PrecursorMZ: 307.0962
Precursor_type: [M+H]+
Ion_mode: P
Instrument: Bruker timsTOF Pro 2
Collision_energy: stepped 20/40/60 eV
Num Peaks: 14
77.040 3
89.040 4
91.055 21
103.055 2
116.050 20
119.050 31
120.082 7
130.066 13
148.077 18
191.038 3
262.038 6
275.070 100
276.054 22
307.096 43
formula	C14H15ClN4O2
smiles	CNC(=O)c1cccc(CNc2nc(OC)ncc2Cl)c1
